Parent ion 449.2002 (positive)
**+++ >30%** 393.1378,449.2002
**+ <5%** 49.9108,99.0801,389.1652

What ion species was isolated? [M+H]+
Neutral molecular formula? C25H28N4O2S
Which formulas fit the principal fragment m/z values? 393.1378 C21H21N4O2S+
Determine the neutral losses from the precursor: C4H8 (butene) to 393.1378
SMILES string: COc1ccc(-n2c(C(C)(C)C)csc2=Nc2c(C)n(C)n(-c3ccccc3)c2=O)cc1
MS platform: Orbitrap ID-X
Which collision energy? 20% (normalized)
